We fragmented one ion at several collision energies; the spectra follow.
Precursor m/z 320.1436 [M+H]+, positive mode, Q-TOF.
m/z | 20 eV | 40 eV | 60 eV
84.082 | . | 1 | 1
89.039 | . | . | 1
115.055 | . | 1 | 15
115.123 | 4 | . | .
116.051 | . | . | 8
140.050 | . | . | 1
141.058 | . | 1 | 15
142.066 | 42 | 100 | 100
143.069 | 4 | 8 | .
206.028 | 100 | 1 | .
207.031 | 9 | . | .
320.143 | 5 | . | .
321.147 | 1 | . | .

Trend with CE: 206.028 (C10H8NO2S+) dominant early, 142.066 (C10H8N+) dominant late.
formula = C16H21N3O2S
smiles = CNCC1CCCN1S(=O)(=O)Cc1cccc2cccnc12
